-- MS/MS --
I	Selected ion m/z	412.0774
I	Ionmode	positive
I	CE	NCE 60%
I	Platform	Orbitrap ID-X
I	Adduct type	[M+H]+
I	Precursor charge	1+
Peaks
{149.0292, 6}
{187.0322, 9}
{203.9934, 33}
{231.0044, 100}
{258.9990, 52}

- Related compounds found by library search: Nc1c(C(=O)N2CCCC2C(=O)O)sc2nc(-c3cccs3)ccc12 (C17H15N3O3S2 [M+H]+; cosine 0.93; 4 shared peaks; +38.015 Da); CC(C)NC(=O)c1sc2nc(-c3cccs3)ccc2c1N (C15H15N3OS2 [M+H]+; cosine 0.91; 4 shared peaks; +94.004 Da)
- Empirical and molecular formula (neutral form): C20H17N3O3S2
- Product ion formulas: 258.9990 C12H7N2OS2+, 231.0044 C11H7N2S2+
- Ring/double-bond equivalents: 14
- Inferred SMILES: c1cc(-c2cccs2)nc2sc(C(=O)Nc3cc(OC)ccc3OC)c(N)c12
